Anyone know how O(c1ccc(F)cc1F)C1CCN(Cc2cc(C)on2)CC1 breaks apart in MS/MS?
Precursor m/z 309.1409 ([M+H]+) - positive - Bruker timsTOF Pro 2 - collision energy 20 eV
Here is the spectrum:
309.142(100) = C16H19F2N2O2+
226.105(77) = C12H14F2NO+
179.119(17)
125.072(2)
96.081(6) = C6H10N+
